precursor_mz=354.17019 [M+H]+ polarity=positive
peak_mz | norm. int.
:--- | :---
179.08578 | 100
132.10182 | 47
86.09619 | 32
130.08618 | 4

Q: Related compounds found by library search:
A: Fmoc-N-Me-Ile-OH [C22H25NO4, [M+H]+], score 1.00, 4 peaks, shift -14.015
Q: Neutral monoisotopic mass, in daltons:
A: 353.1627
Q: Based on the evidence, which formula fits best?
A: C21H23NO4
Q: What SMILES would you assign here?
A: CC(C)C(C(=O)O)N(C)C(=O)OCC1c2ccccc2-c2ccccc21
Q: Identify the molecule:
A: Fmoc-N-Me-Val-OH
Q: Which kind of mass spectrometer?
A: Orbitrap ID-X
Q: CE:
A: 20% (normalized)
